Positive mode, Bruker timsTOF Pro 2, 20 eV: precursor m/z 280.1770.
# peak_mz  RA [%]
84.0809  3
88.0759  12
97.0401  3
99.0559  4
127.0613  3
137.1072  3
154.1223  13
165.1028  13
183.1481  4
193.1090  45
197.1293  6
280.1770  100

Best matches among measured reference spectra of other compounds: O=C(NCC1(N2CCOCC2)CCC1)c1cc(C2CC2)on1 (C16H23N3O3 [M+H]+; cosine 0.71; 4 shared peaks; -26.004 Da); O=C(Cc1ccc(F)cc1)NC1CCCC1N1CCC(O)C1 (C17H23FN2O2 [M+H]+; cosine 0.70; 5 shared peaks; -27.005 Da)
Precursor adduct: [M+H]+
Anyone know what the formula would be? C13H21N5O2
Key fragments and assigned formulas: 197.1293 C10H17N2O2+, 193.1090 C9H13N4O+, 165.1028 C9H13N2O+, 154.1223 C9H16NO+, 88.0759 C4H10NO+
Top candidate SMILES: Cn1nncc1C(=O)NC1CCCC1N1CCC(O)C1
Compound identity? N-[(1R,2S)-2-(3-hydroxypyrrolidin-1-yl)cyclopentyl]-1-methyl-1H-1,2,3-triazole-5-carboxamide
